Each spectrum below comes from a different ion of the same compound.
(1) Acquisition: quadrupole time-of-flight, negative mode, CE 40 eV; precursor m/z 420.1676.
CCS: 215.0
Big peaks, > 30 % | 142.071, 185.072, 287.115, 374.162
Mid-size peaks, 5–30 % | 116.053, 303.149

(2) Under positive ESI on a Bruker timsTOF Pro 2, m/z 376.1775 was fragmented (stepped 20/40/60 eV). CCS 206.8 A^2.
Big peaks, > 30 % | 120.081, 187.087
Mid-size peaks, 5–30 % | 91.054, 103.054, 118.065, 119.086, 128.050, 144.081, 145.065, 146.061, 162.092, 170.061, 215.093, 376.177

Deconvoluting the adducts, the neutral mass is 375.1694 from 420.1676 as [M+HCOO]-; 375.1702 from 376.1775 as [M+H]+.
- Formula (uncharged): C21H21N5O2
- Assign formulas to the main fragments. from the [M+HCOO]- precursor, 374.162 C21H20N5O2-; 185.072 C11H9N2O-
- Annotated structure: CC(NC(=O)c1ccc2c(c1)CCC2)c1ccc(-n2cc(C(N)=O)nn2)cc1
